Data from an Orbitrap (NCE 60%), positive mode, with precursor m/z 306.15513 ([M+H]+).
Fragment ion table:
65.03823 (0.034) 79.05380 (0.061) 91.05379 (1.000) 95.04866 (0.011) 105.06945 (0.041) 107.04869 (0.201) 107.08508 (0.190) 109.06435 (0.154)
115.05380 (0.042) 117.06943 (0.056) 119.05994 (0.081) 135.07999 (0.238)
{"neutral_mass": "305.1488", "fragments": "135.07999 C9H11O+, 109.06435 C7H9O+, 107.08508 C8H11+, 107.04869 C7H7O+, 91.05379 C7H7+", "formula": "C14H19N5O3", "rdbe": "8", "groups": "amide, secondary amine, aniline nitrogen, benzene ring", "smiles": "c1(N)nonc1C(=O)NCCNCc1ccccc1OCC"}
